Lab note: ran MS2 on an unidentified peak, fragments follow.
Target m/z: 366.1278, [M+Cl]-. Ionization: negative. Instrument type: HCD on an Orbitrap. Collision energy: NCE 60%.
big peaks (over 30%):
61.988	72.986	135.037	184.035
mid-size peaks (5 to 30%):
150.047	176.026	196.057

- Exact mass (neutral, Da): 331.1584
- What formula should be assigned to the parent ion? C19H22ClFNO3-
- What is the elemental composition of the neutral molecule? C19H22FNO3
- Index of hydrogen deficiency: 9
- Detected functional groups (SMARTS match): amide, alcohol, benzene ring, aryl fluoride
- Identify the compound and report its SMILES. CC(O)(CCc1ccccc1)CNC(=O)COc1ccc(F)cc1
